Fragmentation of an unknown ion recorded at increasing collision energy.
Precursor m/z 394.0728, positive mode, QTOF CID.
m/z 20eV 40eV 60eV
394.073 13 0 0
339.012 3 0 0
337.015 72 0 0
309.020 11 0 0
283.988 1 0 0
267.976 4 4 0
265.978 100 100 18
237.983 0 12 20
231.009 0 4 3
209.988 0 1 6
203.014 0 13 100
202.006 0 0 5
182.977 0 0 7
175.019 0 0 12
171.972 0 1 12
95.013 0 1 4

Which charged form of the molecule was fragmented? [M+H]+. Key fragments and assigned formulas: 337.015 C15H11Cl2N2O3+, 309.020 C14H11Cl2N2O2+, 265.978 C12H6Cl2NO2+, 237.983 C11H6Cl2NO+. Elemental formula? C18H17Cl2N3O3. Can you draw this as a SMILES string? CN(CC(=O)NC1CC1)C(=O)c1ccc(Oc2cccc(Cl)c2Cl)nc1.
